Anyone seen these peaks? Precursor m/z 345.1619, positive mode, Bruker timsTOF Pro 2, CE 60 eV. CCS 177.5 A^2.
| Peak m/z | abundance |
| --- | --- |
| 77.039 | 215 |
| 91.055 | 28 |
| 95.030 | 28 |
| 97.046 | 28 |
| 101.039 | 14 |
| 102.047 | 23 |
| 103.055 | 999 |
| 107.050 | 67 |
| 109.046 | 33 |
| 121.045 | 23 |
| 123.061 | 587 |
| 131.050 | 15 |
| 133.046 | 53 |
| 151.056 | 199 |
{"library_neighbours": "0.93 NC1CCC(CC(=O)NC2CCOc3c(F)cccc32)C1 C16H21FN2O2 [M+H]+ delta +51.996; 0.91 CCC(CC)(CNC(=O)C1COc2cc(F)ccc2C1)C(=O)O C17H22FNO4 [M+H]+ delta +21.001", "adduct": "[M+H]+", "formula": "C19H21FN2O3", "fragments": "151.056 C9H8FO+, 133.046 C9H6F+, 123.061 C8H8F+", "diagnostic_ions": "109.046 = fluorobenzyl", "groups": "amide, secondary amine, benzene ring, aryl fluoride", "smiles": "CNC(=O)COc1ccccc1CNC1CCOc2ccc(F)cc21"}
